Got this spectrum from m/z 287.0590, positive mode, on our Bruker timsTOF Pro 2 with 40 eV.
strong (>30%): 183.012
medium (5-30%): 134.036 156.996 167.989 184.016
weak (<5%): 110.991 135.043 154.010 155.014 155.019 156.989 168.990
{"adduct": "[M+H]+", "candidate_formulas": "C12H14O6S (+2.1 ppm), C6H13ClFN6O2P (+2.5 ppm), C10H11FN4O3S (-6.5 ppm); 49 CHNOPSFCl formulas within 10 ppm", "formula": "C12H14O6S", "fragments": "183.012 C8H7O3S+; 167.989 C7H4O3S+; 156.996 C6H5O3S+; 155.019 C7H7O2S+; 154.010 C7H6O2S+; 134.036 C8H6O2+", "smiles": "COC(=O)CCS(=O)(=O)c1ccc2c(c1)OCCO2"}
